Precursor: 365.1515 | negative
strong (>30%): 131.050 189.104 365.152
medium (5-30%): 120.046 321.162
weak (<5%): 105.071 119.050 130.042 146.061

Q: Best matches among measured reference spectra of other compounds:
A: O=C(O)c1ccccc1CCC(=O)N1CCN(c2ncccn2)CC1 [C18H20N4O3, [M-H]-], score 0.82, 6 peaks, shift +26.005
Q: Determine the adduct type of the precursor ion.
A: [M-H]-
Q: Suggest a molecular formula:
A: C21H22N2O4
Q: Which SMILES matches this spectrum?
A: Cc1ccccc1CC(=O)N1CCN(C(=O)c2ccc(C(=O)O)cc2)CC1
Q: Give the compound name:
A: 4-{4-[2-(2-methylphenyl)acetyl]piperazine-1-carbonyl}benzoic acid
Q: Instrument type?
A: Bruker timsTOF Pro 2
Q: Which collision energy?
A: 20/40/60 eV combined
Q: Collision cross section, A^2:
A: 205.5
